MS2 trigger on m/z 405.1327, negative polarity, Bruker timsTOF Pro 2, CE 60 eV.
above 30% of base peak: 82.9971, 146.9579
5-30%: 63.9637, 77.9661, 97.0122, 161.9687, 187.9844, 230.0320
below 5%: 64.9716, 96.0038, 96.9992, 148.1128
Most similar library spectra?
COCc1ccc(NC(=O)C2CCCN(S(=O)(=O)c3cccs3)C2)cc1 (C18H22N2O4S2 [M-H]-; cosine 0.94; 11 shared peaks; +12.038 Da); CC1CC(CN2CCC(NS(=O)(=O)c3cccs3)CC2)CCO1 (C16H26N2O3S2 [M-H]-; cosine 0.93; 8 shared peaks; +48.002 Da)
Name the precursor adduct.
[M-H]-
Give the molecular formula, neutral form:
C20H26N2O3S2
Proposed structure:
CCC(C)c1ccccc1NC(=O)C1CCCN(S(=O)(=O)c2cccs2)C1
Which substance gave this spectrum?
N-[2-(butan-2-yl)phenyl]-1-(thiophene-2-sulfonyl)piperidine-3-carboxamide
